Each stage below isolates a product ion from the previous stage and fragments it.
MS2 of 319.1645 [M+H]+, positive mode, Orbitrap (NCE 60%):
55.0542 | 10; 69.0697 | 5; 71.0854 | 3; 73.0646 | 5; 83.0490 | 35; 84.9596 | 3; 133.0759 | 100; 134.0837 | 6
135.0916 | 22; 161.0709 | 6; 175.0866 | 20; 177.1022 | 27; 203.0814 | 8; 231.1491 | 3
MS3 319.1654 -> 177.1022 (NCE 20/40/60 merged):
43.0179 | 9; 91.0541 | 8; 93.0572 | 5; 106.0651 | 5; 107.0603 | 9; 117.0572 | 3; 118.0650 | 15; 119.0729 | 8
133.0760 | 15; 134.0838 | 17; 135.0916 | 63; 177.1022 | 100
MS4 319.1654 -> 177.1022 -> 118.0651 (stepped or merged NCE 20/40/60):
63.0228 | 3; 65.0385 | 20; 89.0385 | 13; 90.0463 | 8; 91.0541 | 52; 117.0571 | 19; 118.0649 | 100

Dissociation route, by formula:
C17H23N2O4+ -(C7H10O3)-> C10H13N2O+ -(C2H5NO)-> C8H8N+
formula	C17H22N2O4
smiles	CC(=O)N1CCc2cc(NC(=O)CC(C)(C)CC(=O)O)ccc21
name	5-[(1-acetyl-2,3-dihydro-1H-indol-5-yl)amino]-3,3-dimethyl-5-oxopentanoic acid
